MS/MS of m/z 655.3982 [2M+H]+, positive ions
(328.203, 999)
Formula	C19H25N3O2
Fragments	328.203 C19H26N3O2+
Instrument	Bruker timsTOF Pro 2
Collision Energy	20 eV
Ccs	257.5
